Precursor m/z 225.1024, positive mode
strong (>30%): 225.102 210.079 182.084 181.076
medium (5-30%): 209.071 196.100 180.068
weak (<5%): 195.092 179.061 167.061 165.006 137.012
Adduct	[M]+
Formula	C14H13N2O+
Neutral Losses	CH3 (a methyl radical) to 210.079
Class	Diazanaphthalenes / Benzodiazines
Groups	methoxy; benzene ring
Smiles	COc1cccc2c1nc1ccccc1[n+]2C
Name	1-methoxy-5-methylphenazin-5-ium
Instrument	Orbitrap ID-X
Collision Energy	merged NCE 20/45/60
